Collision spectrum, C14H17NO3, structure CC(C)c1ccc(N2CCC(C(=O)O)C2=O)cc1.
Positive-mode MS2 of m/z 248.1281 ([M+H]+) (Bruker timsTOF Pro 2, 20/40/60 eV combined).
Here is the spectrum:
ions = [
    (91.055,0.13),
    (115.055,0.06),
    (117.058,0.06),
    (118.066,0.12),
    (130.066,0.06),
    (132.045,0.10),
    (132.081,0.11),
    (146.097,0.08),
    (160.076,0.41),
    (202.123,1.00),
    (248.129,0.09)
]
CCS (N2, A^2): 160.4
